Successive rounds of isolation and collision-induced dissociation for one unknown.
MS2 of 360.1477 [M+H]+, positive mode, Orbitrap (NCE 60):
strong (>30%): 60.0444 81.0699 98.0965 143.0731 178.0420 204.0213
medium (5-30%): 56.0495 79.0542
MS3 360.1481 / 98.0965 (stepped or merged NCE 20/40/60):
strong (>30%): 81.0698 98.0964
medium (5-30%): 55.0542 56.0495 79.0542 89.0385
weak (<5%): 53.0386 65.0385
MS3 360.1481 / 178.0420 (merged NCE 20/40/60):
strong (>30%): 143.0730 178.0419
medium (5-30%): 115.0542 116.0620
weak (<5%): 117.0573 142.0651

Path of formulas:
C19H23ClN3O2+, minus C13H11ClN2O2 gives C6H12N+
C19H23ClN3O2+, minus C9H14N2O2 gives C10H9ClN+
Predicted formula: C19H22ClN3O2
Please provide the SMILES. CC(=O)NC1CCC(NC(=O)c2cc(-c3ccc(Cl)cc3)c[nH]2)CC1
Structure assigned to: 4-(4-chlorophenyl)-N-(4-acetamidocyclohexyl)-1H-pyrrole-2-carboxamide
